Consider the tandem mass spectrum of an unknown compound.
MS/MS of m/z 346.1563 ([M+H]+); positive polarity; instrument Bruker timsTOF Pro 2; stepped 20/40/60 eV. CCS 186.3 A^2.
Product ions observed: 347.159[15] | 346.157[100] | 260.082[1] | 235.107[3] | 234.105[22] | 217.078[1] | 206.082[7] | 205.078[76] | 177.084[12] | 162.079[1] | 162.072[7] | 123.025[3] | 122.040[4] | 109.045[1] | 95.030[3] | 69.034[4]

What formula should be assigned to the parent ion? C18H21FN3O3+
List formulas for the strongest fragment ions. 234.105 C12H13FN3O+; 205.078 C11H10FN2O+; 177.084 C10H10FN2+; 95.030 C6H4F+; 69.034 C4H5O+
Which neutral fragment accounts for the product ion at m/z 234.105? C6H8O2
Formula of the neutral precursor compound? C18H20FN3O3
From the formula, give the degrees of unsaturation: 10
Which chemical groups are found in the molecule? amide, benzene ring, aryl fluoride
Which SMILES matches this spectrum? c1cc(F)cc(-c2nnc(C3(C)CN(C(=O)CC4CCOC4)C3)o2)c1
